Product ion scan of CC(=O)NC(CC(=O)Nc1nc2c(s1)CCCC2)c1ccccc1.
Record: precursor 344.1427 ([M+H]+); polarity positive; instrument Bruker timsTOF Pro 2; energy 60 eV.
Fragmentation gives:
strong (>30%): 79.054 103.054 106.065 131.049 153.012 155.064 181.044
medium (5-30%): 77.038 113.042 127.033 138.996 183.039
CCS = 185.9
